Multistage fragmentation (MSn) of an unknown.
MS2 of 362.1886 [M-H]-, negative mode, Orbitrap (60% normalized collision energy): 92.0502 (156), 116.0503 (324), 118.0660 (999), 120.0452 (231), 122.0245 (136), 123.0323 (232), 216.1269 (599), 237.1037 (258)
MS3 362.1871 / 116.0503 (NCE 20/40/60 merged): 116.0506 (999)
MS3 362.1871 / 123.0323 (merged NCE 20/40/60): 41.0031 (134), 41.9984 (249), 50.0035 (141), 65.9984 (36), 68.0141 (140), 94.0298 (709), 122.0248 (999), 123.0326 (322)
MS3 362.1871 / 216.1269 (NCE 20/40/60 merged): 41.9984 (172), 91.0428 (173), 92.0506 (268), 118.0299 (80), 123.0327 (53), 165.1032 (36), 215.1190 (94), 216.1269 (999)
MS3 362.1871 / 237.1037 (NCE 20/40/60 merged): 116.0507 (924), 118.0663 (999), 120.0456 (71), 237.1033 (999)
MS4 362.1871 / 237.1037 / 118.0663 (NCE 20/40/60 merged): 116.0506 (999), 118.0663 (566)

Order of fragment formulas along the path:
C22H24N3O2-, minus C14H18N2O2 gives C8H6N-
C22H24N3O2-, minus C9H8NO gives C13H16N2O-
C22H24N3O2-, minus C7H11NO gives C15H13N2O-, minus C7H5NO gives C8H8N-
1. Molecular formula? C22H25N3O2
2. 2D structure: O=C(CCC1CCNC1)Nc1ccc(C(=O)N2CCc3ccccc32)cc1
